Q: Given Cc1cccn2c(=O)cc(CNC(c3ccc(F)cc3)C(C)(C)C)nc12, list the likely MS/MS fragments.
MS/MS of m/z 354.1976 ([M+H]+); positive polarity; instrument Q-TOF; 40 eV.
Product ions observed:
103.055 | 9%; 109.046 | 100% = C7H6F+; 123.061 | 63% = C8H8F+; 145.077 | 3% = C9H9N2+; 161.072 | 8% = C9H9N2O+; 165.108 | 6% = C11H14F+; 173.071 | 11% = C10H9N2O+; 190.098 | 40% = C10H12N3O+
